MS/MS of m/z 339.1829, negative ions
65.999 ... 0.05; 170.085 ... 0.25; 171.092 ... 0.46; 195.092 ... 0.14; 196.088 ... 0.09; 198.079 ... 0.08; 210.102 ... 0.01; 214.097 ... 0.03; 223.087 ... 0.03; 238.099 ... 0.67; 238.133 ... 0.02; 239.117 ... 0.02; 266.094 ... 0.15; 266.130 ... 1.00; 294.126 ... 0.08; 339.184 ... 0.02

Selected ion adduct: [M-H]-
Exact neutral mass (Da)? 340.1899
Identify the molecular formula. C19H24N4O2
Proposed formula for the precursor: C19H23N4O2-
Annotate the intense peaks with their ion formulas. 266.130 C16H16N3O-; 266.094 C15H12N3O2-; 238.099 C14H12N3O-; 171.092 C11H11N2-; 170.085 C11H10N2-
Unsaturation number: 10
Substructure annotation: amide, benzene ring, pyrrolidine, imidazole
Tentative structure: Cc1cccc(-c2nc(C(=O)N3CCCC3C(=O)N(C)C)c(C)[nH]2)c1
Assigned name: N,N-dimethyl-1-[5-methyl-2-(3-methylphenyl)-1H-imidazole-4-carbonyl]pyrrolidine-2-carboxamide
MS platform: Bruker timsTOF Pro 2
Energy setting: 40 eV
CCS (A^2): 188.3
